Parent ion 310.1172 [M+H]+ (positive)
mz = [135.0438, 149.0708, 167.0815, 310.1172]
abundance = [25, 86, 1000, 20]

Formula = C15H14F3N3O
Fragments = 149.0708 C8H9N2O+
Name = N-[4-(TRIFLUOROMETHYL)PHENYL]-5H,6H,7H,8H-IMIDAZO[1,2-A]PYRIDINE-2-CARBOXAMIDE
Smiles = O=C(Nc1ccc(C(F)(F)F)cc1)c1cn2c(n1)CCCC2
Instrument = Orbitrap ID-X
Collision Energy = NCE 30
